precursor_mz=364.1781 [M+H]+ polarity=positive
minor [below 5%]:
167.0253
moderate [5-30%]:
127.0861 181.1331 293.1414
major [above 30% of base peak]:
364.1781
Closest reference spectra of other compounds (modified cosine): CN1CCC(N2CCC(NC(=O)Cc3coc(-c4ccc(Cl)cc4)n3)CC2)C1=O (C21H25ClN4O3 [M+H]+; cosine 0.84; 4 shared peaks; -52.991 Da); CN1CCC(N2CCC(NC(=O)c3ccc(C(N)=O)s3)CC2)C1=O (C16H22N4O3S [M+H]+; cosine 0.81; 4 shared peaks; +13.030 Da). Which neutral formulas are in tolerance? C16H30Cl2F3N (+0.2 ppm), C19H26ClN3O2 (-1.5 ppm), C16H29NO6S (-2.0 ppm), C16H27ClFN3O3 (-4.6 ppm); 27 CHNOPSFCl formulas within 5 ppm. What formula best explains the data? C19H26ClN3O2. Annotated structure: Cc1cc(Cl)c(C(=O)NC2CCN(C3CCN(C)C3=O)CC2)cc1C. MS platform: Orbitrap ID-X. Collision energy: NCE 20%.
